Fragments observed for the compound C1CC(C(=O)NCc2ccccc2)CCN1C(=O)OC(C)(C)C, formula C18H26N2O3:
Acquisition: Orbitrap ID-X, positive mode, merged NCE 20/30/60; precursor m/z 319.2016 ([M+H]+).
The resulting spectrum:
5-30%: 91.0539 [C7H7+]; 93.0696 [C7H9+]; 103.0538; 131.0489 [C9H7O+]; 153.1382; 301.1911 [C18H25N2O2+]
>30%: 121.0281 [C7H5O2+]; 121.0645; 149.0593 [C9H9O2+]; 319.2012 [C18H27N2O3+]
